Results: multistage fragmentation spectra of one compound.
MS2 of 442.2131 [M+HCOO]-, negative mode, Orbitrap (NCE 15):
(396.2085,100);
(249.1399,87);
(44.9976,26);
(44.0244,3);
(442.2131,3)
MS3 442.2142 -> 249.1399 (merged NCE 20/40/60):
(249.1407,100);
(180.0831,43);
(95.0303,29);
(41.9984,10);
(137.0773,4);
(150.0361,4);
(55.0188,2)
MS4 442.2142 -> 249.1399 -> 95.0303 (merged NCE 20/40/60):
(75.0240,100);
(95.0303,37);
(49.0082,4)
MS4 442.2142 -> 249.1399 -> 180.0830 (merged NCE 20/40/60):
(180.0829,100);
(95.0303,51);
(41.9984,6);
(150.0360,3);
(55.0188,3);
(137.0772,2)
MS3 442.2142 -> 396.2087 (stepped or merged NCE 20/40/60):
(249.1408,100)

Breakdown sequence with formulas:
C24H29FN3O4- -(CH2O2)-> C23H27FN3O2-
{"formula": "C23H28FN3O2", "name": "N3-[(4-FLUOROPHENYL)METHYL]-3-METHYL-N1-(2-PHENYLETHYL)PIPERIDINE-1,3-DICARBOXAMIDE", "smiles": "CC1(C(=O)NCc2ccc(F)cc2)CCCN(C(=O)NCCc2ccccc2)C1"}
